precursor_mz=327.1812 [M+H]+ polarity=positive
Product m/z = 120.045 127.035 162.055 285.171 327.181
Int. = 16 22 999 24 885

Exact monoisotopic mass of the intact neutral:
326.1743
Which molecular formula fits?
C18H22N4O2
Which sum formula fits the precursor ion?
C18H23N4O2+
Annotation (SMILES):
CC(=O)Nc1ccc(C(=O)N2CCCC(c3cnn(C)c3)C2)cc1
Which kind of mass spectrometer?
Orbitrap ID-X
CE:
20% (normalized)
